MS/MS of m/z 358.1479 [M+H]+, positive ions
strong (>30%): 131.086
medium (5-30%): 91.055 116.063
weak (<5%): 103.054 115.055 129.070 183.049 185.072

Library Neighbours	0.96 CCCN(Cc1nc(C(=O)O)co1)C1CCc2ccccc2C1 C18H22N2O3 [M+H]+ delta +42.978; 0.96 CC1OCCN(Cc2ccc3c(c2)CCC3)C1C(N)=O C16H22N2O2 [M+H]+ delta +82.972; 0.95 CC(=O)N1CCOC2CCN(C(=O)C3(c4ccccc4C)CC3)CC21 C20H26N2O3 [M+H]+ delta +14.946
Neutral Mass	357.1399
Formula	C20H23NO3S
Fragments	131.086 C10H11+, 129.070 C10H9+, 116.063 C9H8+, 115.055 C9H7+, 91.055 C7H7+
Smiles	c1ccc(S(=O)(=O)CC)cc1CC(=O)NCc1ccc(C2CC2)cc1
Instrument	Bruker timsTOF Pro 2
Collision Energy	40 eV
Ccs	193.5
